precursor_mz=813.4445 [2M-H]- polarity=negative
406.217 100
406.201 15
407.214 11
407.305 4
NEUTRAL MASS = 407.2243
FORMULA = C21H33N3O3S
INSTRUMENT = Bruker timsTOF Pro 2
COLLISION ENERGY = stepped 20/40/60 eV
CCS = 282.8
